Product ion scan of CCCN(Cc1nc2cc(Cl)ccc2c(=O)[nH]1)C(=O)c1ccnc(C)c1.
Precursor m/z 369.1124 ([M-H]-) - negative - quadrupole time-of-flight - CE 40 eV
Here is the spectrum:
# Dominant [above 30% of base peak]
206.0126 [C9H5ClN3O-],369.1137 [C19H18ClN4O2-],193.0173 [C9H6ClN2O-],179.0015 [C8H4ClN2O-]
# Intermediate [5-30%]
327.0659 [C16H12ClN4O2-],290.0819,326.0577 [C16H11ClN4O2-],248.0612 [C12H11ClN3O-],234.0079 [C10H5ClN3O2-],282.0446,192.0099,233.0000 [C10H4ClN3O2-],169.0277,325.0485 [C16H10ClN4O2-]
# Minor [below 5%]
309.0554 [C16H10ClN4O-],177.9941 [C8H3ClN2O-]
